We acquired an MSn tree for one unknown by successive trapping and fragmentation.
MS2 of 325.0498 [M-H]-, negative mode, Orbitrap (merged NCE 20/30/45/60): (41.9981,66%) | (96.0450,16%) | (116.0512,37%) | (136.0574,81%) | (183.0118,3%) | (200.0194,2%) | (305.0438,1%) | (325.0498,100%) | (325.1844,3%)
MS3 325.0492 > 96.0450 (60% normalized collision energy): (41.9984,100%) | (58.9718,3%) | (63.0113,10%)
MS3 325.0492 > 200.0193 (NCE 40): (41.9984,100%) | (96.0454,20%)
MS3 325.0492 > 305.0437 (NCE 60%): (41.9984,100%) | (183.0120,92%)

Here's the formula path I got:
C11H15F2N2O3S2- -(C6H9F2NO2S2)-> C5H6NO-
C11H15F2N2O3S2- -(C6H7NS)-> C5H8F2NO3S-
C11H15F2N2O3S2- -(FH)-> C11H14FN2O3S2-
FORMULA	C11H16F2N2O3S2
SMILES	Cc1ncsc1CCS(=O)(=O)NC(=O)C(C)C(C)(F)F
